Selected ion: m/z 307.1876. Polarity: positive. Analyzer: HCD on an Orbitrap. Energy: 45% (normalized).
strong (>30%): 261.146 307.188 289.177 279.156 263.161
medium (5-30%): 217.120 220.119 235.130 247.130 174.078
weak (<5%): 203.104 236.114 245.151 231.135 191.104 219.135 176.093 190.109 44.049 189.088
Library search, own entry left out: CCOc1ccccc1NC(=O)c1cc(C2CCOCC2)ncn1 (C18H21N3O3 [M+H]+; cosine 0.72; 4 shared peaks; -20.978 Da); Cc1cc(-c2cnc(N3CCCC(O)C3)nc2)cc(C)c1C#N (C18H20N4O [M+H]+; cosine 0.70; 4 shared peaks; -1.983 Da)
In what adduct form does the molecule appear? [M+H]+
Candidate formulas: C14H22N6O2 (-0.3 ppm), C16H25F3O2 (-1.1 ppm), C19H24F2O (+2.6 ppm), C13H26N2O6 (+4.0 ppm), C19H27FS (-4.7 ppm); 9 CHNOPSFCl formulas within 5 ppm
Formula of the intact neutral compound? C14H22N6O2
Which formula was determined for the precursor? C14H23N6O2+
Detected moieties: alcohol, morpholine, pyrazole, pyrimidine
SMILES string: c1(N2CCOCC2)nc(N(CC)CCO)nc2c1cnn2C
